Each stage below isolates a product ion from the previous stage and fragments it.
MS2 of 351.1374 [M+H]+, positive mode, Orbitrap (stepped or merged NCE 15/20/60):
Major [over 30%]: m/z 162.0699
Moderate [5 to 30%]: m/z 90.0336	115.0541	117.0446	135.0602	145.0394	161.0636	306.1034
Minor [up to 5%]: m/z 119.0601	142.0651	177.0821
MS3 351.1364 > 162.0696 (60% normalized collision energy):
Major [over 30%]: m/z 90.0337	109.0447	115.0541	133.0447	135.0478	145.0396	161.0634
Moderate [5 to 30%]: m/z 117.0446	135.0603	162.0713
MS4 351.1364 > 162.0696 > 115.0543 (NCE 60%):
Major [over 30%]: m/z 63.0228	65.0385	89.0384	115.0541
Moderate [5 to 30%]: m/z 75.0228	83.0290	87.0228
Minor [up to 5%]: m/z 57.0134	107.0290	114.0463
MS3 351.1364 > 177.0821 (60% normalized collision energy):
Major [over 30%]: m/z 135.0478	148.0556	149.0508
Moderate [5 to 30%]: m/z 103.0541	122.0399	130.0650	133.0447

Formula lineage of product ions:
C18H16FN6O+ -(C8H6N4O)-> C10H10FN2+
Neutral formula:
C18H15FN6O
Inferred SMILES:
O=C(NCCc1c[nH]c2ccc(F)cc12)c1ccccc1-n1cnnn1
